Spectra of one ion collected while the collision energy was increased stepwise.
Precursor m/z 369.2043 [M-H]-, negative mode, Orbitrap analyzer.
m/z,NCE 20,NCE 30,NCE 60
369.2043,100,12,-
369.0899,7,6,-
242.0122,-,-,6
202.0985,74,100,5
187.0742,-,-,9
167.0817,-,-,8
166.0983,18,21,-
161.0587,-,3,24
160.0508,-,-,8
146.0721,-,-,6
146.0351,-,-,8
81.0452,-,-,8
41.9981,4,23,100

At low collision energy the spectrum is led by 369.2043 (C19H25N6O2-); at high energy, 41.9981 (CNO-) takes over.
fragments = 202.0985 C11H12N3O-, 166.0983 C8H12N3O-, 41.9981 CNO-
formula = C19H26N6O2
smiles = Cc1nn(C)c(C)c1CC(=O)NC1CC(=O)N(C2CC2)C1c1ccnn1C
